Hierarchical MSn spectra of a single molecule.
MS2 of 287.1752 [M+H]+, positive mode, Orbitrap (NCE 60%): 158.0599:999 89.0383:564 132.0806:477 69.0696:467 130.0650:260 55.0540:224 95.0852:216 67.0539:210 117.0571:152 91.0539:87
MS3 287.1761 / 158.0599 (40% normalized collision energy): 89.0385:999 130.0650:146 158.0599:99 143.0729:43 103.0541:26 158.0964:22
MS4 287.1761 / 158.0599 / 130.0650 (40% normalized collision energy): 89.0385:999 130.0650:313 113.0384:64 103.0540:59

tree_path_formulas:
C17H23N2O2+, minus C7H15NO gives C10H8NO+, minus CO gives C9H8N+
Formula	C17H22N2O2
Smiles	Cn1c(C(=O)NC2CCOC(C)(C)C2)cc2ccccc21
